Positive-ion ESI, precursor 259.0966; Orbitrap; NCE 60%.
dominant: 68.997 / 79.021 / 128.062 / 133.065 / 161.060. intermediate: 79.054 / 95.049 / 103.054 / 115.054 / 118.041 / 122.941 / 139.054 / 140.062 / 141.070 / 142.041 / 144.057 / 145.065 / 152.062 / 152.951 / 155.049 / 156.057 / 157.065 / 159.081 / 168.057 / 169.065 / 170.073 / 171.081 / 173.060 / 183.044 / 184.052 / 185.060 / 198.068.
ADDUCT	[M+H]+
FORMULA	C15H14O4
NP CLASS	Shikimates and Phenylpropanoids / Styrylpyrones / Kavalactones and derivatives
SMILES	COc1ccc(C=Cc2cc(OC)cc(=O)o2)cc1
NAME	Yangonin
MAIN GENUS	Piper
